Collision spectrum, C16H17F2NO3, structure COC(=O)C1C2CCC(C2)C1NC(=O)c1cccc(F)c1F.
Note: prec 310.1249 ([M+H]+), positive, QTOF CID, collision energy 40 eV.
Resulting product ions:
Product m/z	Abund
65.0401	2
67.0554	2
91.0528	4
91.0551	2
93.0335	40
93.0685	4
93.0712	2
121.0651	100
122.0728	3
141.0145	35
Ion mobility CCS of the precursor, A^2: 164.7
